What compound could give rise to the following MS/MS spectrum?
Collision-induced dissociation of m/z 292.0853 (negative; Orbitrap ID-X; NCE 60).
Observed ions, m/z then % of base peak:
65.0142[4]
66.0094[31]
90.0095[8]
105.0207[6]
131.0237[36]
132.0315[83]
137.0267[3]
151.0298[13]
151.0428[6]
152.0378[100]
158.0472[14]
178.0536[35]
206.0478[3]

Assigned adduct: [M-H]-. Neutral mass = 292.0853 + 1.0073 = 293.0926 Da.
Taking C12H12FN5O3 from the 19 candidates at 5 ppm (+0.5 ppm error, RDBE 9).
Explained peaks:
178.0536 C7H5FN5-, loss of C5H6O3
158.0472 C7H4N5-, loss of C5H7FO3
152.0378 C5H3FN5-, loss of C7H8O3
151.0428 C6H4FN4-, loss of C6H7NO3
132.0315 C5H2N5-, loss of C7H9FO3
131.0237 C5HN5-, loss of C7H10FO3
Parts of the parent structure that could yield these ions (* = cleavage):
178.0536 *CC(*)n1cnc2c(N)nc(F)nc21
152.0378 *n1cnc2c(N)nc(F)nc21
132.0315 *c1nc(N)c2ncn(*)c2n1
131.0237 *c1nc(N)c2ncn(*)c2n1
Taken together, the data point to Islatravir (C12H12FN5O3; C#CC1(CO)OC(n2cnc3c(N)nc(F)nc32)CC1O).
